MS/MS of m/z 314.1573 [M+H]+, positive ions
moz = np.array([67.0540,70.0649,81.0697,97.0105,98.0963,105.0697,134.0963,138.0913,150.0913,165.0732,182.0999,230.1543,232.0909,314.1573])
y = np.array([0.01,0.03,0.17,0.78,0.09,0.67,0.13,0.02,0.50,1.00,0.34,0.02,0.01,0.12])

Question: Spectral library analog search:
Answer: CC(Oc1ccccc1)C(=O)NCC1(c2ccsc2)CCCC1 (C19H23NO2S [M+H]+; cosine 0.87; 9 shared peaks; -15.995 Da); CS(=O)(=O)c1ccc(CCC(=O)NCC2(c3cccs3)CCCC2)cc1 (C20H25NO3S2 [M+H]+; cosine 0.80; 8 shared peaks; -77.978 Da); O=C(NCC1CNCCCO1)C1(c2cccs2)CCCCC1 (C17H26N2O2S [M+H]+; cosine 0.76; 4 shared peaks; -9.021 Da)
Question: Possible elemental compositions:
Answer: C19H23NOS (0.0 ppm), C11H25ClFN5S (-1.0 ppm), C16H21F2NO3 (+3.4 ppm); 14 CHNOPSFCl formulas within 5 ppm
Question: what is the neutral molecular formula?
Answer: C19H23NOS
Question: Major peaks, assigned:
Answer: 182.0999 C10H16NS+; 165.0732 C10H13S+; 150.0913 C9H12NO+; 105.0697 C8H9+; 97.0105 C5H5S+
Question: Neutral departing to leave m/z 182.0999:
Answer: C9H8O
Question: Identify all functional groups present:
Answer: amide; benzene ring; thiophene
Question: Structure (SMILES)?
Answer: Cc1cccc(CC(=O)NCC2(c3ccsc3)CCCC2)c1
Question: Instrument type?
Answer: Orbitrap ID-X
Question: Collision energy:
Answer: NCE 30%
